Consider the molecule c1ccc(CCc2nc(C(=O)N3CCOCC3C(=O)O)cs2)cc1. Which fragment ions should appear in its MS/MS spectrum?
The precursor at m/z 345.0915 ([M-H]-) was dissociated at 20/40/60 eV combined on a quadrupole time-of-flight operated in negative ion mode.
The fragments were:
# TALL (>30%)
188.054, 232.043
# MEDIUM (5-30%)
345.091, 301.101
# SHORT (<5%)
170.027
Collision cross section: 182.9
